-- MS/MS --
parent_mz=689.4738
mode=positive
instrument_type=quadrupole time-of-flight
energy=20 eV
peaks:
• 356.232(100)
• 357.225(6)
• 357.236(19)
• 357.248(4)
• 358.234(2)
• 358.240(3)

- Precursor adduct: [2M+Na]+
- Assigned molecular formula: C19H31N3O2
- Report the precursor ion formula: C38H62N6NaO4+
